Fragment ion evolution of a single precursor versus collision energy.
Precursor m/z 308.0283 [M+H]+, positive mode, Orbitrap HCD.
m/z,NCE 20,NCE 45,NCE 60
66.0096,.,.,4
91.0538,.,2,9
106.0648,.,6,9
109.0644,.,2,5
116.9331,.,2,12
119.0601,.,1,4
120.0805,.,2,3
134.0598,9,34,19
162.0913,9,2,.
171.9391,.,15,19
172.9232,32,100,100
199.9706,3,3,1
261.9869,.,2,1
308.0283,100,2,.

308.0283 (C14H15BrNO2+) is most intense at low collision energy but is overtaken by 172.9232 (C5H2BrO2+) at high collision energy.
1. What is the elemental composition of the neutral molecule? C14H14BrNO2
2. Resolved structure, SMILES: c1cc(Br)oc1C(=O)N(CC)c1cccc(C)c1
